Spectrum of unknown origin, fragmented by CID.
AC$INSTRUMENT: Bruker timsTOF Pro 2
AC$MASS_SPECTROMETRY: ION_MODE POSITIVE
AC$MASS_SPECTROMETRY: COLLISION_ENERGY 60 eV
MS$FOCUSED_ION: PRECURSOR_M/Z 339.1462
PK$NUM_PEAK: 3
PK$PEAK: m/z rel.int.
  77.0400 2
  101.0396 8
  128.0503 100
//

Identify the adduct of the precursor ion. [M+H]+. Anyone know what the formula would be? C18H18N4O3. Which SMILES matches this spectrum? Cc1noc(C2C(C)OCCN2C(=O)c2ccc3ccccc3n2)n1.
